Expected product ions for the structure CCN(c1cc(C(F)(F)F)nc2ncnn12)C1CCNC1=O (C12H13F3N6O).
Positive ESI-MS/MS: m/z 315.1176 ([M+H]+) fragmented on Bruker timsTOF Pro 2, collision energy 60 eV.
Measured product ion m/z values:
<pre>
90.0156 : 0.170
162.0284 : 0.281
183.0483 : 0.343
184.0447 : 0.254
203.0546 : 0.987
204.0518 : 0.276
216.0498 : 0.337 (C7H5F3N5+)
230.0657 : 1.000 (C8H7F3N5+)
</pre>
